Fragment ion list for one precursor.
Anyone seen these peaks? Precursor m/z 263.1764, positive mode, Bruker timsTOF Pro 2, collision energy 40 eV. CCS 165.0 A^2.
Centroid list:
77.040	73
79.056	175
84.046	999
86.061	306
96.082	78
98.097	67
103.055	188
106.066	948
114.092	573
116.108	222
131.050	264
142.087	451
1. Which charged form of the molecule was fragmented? [M+H]+
2. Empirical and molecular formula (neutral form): C15H22N2O2
3. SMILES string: CC1CN(C(=O)CC(N)c2ccccc2)CCCO1
